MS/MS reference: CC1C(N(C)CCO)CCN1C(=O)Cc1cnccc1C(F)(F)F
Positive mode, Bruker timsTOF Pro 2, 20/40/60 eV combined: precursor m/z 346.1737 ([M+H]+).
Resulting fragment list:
mz[82.0657] = 0.04 C5H8N+
mz[84.0813] = 0.83 C5H10N+
mz[133.0266] = 0.02
mz[140.0312] = 0.06 C7H4F2N+
mz[142.1230] = 0.10 C8H16NO+
mz[160.0372] = 0.23 C7H5F3N+
mz[188.0322] = 0.07 C8H5F3NO+
mz[251.0989] = 0.02 C13H13F2N2O+
mz[271.1058] = 0.15 C13H14F3N2O+
mz[318.1431] = 0.02 C14H19F3N3O2+
mz[346.1743] = 1.00 C16H23F3N3O2+
